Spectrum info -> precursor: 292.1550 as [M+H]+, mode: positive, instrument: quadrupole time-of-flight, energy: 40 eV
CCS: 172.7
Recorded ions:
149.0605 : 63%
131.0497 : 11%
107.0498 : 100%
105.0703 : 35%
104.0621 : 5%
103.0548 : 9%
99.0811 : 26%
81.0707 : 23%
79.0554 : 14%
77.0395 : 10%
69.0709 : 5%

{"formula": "C16H21NO4", "groups": "carboxylic acid, amide, benzene ring", "smiles": "CC1(C(=O)NCc2ccc(CC(=O)O)cc2)CCOCC1"}
